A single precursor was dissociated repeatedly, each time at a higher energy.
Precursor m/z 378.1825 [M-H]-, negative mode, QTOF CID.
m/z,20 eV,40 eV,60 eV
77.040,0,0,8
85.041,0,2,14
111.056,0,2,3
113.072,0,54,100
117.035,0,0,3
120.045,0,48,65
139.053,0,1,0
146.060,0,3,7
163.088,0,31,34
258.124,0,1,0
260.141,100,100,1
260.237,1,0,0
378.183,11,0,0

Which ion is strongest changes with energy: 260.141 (C14H18N3O2-) at the low end, 113.072 (C5H9N2O-) at the high end.
{"fragments": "260.141 C14H18N3O2-, 163.088 C9H11N2O-, 120.045 C7H6NO-, 113.072 C5H9N2O-, 85.041 C3H5N2O-", "formula": "C22H25N3O3", "smiles": "O=C(NCCNC(=O)C1CCCN1C(=O)Cc1ccccc1)c1ccccc1"}
